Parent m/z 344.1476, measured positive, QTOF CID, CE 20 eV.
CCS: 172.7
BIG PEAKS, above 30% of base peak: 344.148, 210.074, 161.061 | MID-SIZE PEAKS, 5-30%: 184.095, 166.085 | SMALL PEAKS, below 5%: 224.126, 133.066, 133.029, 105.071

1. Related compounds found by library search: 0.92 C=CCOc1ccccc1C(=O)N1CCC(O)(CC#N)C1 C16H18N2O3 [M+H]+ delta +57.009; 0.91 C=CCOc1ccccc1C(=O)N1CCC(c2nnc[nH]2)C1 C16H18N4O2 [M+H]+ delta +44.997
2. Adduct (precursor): [M+H]+
3. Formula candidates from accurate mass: C9H23Cl2N9O (+0.2 ppm), C10H20F3N7OS (+0.3 ppm), C14H30ClNO2S2 (-0.9 ppm), C17H20F3NO3 (+2.3 ppm), C15H25N3O2S2 (+4.4 ppm); 54 CHNOPSFCl formulas within 10 ppm
4. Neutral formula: C17H20F3NO3
5. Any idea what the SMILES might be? C=CCOc1ccccc1C(=O)N1CCC(OC)(C(F)(F)F)CC1
